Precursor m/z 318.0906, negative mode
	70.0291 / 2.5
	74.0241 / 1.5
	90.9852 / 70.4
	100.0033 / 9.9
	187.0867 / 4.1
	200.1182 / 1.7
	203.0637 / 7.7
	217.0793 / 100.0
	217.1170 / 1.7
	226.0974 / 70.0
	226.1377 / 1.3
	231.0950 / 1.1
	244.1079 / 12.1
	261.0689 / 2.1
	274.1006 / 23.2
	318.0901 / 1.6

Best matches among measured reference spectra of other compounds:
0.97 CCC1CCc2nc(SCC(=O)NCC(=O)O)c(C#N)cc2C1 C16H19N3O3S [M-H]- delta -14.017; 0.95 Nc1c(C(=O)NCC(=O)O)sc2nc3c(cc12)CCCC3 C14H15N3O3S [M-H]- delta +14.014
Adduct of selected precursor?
[M-H]-
What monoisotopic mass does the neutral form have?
319.0991
Give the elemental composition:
C15H17N3O3S
Elucidated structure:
N#Cc1cc2c(nc1SCC(=O)NCC(=O)O)CCCCC2
State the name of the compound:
({[(3-cyano-6,7,8,9-tetrahydro-5H-cyclohepta[b]pyridin-2-yl)sulfanyl]acetyl}amino)acetic acid
Instrument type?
Orbitrap ID-X
Which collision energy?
30% (normalized)
